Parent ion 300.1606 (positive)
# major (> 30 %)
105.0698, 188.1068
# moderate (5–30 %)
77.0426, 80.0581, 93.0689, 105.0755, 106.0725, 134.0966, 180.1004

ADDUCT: [M+H]+
CANDIDATE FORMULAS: C15H22FNO4 (+0.1 ppm), C12H23F2NO5 (-3.7 ppm), C18H21NO3 (+3.9 ppm), C16H23F2NS (+4.7 ppm), C13H22ClN5O (+6.8 ppm); 24 CHNOPSFCl formulas within 10 ppm
FORMULA: C18H21NO3
PRECURSOR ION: C18H22NO3+
FRAGMENTS: 188.1068 C12H14NO+, 180.1004 C10H14NO2+, 134.0966 C9H12N+, 105.0698 C8H9+, 93.0689 C7H9+
GROUPS: carboxylic acid; amide; benzene ring
NAME: 2-(1-{bicyclo[2.2.1]hept-5-en-2-yl}-N-(2-phenylethyl)formamido)acetic acid
SMILES: O=C(O)CN(CCc1ccccc1)C(=O)C1CC2C=CC1C2
INSTRUMENT: Bruker timsTOF Pro 2
COLLISION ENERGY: 40 eV
CCS: 166.7
